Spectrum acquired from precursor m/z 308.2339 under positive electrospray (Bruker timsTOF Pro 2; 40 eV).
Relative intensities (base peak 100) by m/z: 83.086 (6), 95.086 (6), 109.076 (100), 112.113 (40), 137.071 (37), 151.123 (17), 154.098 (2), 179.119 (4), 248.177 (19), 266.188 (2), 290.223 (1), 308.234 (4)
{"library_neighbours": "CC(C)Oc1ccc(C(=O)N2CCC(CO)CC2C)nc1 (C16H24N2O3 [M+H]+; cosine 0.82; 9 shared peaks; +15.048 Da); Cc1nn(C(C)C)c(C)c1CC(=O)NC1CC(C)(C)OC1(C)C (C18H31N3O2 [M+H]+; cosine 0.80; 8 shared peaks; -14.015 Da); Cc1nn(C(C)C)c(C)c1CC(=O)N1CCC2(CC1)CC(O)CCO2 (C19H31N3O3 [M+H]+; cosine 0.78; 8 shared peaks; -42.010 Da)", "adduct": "[M+H]+", "formula": "C17H29N3O2", "precursor_ion": "C17H30N3O2+", "smiles": "C(C)(C)n1nc(C)c(CC(=O)N2CCCC(C)(O)CC2)c1C"}
